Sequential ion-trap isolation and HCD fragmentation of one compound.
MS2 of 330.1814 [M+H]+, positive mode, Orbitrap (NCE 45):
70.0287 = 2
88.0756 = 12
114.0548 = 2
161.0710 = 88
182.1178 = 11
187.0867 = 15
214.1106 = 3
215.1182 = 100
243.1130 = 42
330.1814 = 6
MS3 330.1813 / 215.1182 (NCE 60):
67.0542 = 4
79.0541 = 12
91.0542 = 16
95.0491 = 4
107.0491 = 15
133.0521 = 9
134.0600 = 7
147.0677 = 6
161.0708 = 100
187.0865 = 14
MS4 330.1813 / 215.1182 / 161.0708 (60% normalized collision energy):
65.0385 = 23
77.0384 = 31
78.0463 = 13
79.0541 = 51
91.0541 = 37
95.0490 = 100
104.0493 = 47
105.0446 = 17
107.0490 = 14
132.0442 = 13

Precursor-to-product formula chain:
C18H24N3O3+, minus C5H9NO2 gives C13H15N2O+, minus C4H6 gives C9H9N2O+
Formula	C18H23N3O3
Smiles	Cc1ccc2oc(N3CCC(C(=O)N4CCOCC4)CC3)nc2c1
